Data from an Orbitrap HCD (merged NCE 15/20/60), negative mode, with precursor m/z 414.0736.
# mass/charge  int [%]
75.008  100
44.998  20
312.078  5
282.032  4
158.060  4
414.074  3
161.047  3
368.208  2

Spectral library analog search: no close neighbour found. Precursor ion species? [M-H]-. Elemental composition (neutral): C21H18ClNO6. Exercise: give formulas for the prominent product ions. 312.078 C18H15ClNO2-; 282.032 C16H9ClNO2-; 158.060 C10H8NO-; 75.008 C2H3O3-; 44.998 CHO2-. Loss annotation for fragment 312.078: C3H2O4. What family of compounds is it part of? Organoheterocyclic compounds > Indoles and derivatives > Benzoylindoles. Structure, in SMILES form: C(=O)(c1ccc(Cl)cc1)n1c(C)c(CC(=O)OCC(=O)O)c2cc(OC)ccc21. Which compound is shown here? acemetacin.
